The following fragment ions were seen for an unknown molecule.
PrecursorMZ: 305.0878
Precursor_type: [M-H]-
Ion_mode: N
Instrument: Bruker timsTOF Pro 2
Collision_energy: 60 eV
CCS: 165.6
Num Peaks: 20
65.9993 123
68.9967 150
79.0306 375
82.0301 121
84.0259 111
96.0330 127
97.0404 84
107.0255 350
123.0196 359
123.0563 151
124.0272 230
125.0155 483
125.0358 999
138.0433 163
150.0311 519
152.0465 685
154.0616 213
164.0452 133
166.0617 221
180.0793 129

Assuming [M-H]-, what neutral mass results? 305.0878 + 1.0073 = 306.0951 Da.
Against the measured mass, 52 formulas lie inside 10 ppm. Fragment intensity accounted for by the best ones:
C13H17ClF2N2O2 +1.4 ppm, 100%
C12H17F2N2O3P +1.9 ppm, 100%
C11H13F3N4O3 +3.6 ppm, 100%
C11H16F2N4O2S -3.7 ppm, 100%
C14H12F2N4O2 +7.3 ppm, 100%
The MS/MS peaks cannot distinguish C11H13F3N4O3 from C14H12F2N4O2. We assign C11H13F3N4O3 (+3.6 ppm error, RDBE 6).
Which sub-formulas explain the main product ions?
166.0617 C7H8N3O2-, loss of C4H4F3NO
154.0616 C6H8N3O2-, loss of C5H4F3NO
152.0465 C6H6N3O2-, loss of C5H6F3NO
150.0311 C6H4N3O2-, loss of C5H8F3NO
125.0358 C5H5N2O2-, loss of C6H7F3N2O
124.0272 C5H4N2O2-, loss of C6H8F3N2O
123.0196 C5H3N2O2-, loss of C6H9F3N2O
107.0255 C5H3N2O-, loss of C6H9F3N2O2
79.0306 C4H3N2-, loss of C7H9F3N2O3
Which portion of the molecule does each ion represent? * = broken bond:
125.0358 *c1cc(=O)n(C)c(=O)[nH]1
124.0272 *c1cc(=O)n(C)c(=O)[nH]1
123.0196 *c1cc(=O)n(C)c(=O)[nH]1
Annotated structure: 3-methyl-6-[3-oxo-4-(2,2,2-trifluoroethyl)piperazin-1-yl]-1,2,3,4-tetrahydropyrimidine-2,4-dione (C11H13F3N4O3), Cn1c(=O)cc(N2CCN(CC(F)(F)F)C(=O)C2)[nH]c1=O
